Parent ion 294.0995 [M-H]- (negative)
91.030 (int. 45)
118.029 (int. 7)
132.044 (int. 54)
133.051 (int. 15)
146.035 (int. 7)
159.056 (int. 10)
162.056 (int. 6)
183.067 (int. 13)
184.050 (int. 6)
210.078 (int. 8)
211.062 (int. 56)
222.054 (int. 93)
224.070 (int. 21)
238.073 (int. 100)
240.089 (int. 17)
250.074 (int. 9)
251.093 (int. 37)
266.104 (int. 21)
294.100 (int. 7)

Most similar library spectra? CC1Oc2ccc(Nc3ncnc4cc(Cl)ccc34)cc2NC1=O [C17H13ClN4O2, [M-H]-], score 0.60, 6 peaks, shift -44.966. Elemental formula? C15H13N5O2. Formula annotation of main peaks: 266.104 C14H12N5O-, 251.093 C14H11N4O-, 240.089 C12H10N5O-, 238.073 C12H8N5O-, 222.054 C12H6N4O-, 133.051 C6H5N4-, 132.044 C6H4N4-, 91.030 C5H3N2-. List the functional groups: lactam; aniline nitrogen; benzene ring; pyrimidine. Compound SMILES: CC1Oc2ccc(Nc3ncnc4[nH]ccc34)cc2NC1=O. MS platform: Orbitrap ID-X. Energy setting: 45% (normalized).
